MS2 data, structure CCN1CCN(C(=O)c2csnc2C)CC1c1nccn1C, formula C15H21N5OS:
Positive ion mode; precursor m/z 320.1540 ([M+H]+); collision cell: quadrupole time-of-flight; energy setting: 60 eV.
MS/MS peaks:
(83.0604) 32 / (84.9745) 20 / (97.0762) 18 / (98.0059) 6 / (111.0921) 2 / (112.0997) 16 / (126.0012) 100
Ion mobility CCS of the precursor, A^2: 170.5
